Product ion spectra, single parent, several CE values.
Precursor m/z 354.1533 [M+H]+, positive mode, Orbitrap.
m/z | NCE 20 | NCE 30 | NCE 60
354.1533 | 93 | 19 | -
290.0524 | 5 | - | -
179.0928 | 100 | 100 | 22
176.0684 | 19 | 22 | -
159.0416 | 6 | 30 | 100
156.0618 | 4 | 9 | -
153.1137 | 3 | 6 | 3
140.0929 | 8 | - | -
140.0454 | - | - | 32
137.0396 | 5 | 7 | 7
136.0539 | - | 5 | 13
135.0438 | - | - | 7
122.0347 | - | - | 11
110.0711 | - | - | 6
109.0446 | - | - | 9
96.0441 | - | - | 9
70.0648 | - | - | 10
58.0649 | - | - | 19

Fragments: 179.0928 C8H11N4O+, 176.0684 C8H9F3N+
Formula: C16H18F3N5O
Smiles: O=C(NCc1ccccc1C(F)(F)F)Nc1cc2n(n1)CCN(C)C2
